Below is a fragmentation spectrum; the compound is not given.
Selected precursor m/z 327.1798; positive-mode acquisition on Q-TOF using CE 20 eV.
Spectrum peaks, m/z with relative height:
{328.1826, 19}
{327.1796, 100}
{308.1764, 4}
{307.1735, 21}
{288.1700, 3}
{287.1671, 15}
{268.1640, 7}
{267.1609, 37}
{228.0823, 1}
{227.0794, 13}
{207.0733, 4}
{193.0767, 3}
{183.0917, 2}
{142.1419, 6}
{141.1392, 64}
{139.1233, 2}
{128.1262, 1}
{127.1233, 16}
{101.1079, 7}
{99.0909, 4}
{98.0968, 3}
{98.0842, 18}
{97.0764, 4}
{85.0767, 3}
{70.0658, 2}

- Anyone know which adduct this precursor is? [M+H]+
- Molecular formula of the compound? C16H21F3N4
- Output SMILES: C(C)(CNc1cc(C#N)ccc1C(F)(F)F)N1CCN(C)CC1
